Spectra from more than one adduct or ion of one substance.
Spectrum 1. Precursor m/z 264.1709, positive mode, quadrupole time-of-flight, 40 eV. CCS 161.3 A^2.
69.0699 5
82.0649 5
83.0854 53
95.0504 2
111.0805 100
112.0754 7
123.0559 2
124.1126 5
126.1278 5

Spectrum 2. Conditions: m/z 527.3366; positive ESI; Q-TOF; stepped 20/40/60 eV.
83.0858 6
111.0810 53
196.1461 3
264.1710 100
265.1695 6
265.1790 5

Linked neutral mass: 263.1636 from 264.1709 as [M+H]+, 263.1647 from 527.3366 as [2M+H]+
FORMULA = C14H21N3O2
FRAGMENTS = from the [2M+H]+ precursor, 264.1710 C14H22N3O2+, 111.0810 C7H11O+, 83.0858 C6H11+
NAME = N-[(5-cyclopropyl-1,2,4-oxadiazol-3-yl)methyl]-N-methyl-1-propylcyclopropane-1-carboxamide
SMILES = CCCC1(C(=O)N(C)Cc2noc(C3CC3)n2)CC1
